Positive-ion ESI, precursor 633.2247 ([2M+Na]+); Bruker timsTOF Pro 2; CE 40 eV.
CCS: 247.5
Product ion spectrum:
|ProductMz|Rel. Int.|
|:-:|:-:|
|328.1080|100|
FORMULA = C15H16FN3O3
